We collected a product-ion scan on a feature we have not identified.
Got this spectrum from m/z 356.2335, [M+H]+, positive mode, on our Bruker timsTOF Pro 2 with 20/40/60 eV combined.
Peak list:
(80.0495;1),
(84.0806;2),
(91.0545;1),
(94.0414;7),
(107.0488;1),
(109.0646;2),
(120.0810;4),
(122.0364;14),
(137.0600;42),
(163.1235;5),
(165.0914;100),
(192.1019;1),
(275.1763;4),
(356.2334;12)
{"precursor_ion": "C21H30N3O2+", "fragments": "275.1763 C16H23N2O2+, 165.0914 C10H13O2+, 163.1235 C10H15N2+, 137.0600 C8H9O2+, 120.0810 C8H10N+", "formula": "C21H29N3O2", "smiles": "CCOc1cc(CNCC2CCN(C)C2c2cccnc2)ccc1OC"}
